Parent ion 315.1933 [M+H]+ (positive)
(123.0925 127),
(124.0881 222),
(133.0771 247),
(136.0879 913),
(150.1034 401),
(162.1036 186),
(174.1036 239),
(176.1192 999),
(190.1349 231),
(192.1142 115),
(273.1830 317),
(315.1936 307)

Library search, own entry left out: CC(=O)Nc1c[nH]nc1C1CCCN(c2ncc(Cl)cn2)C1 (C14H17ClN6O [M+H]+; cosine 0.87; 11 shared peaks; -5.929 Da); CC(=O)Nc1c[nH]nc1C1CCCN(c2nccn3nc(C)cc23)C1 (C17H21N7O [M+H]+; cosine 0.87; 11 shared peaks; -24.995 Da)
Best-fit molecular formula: C16H22N6O
Structural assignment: n1[nH]cc(NC(C)=O)c1C1CCCN(c2ncc(C)c(C)n2)C1
Instrument: Bruker timsTOF Pro 2
Collision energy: 40 eV
CCS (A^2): 170.3
